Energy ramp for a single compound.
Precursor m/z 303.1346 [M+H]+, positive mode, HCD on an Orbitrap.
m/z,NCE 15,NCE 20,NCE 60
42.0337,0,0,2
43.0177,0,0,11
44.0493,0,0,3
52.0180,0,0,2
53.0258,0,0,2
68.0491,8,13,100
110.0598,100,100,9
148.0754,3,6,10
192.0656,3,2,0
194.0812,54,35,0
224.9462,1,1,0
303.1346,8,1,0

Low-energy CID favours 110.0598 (C6H8NO+), whereas high-energy CID favours 68.0491 (C4H6N+).
1. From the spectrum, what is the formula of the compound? C16H18N2O4
2. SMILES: Cc1noc(C)c1CN1CCOc2ccccc2C1C(=O)O
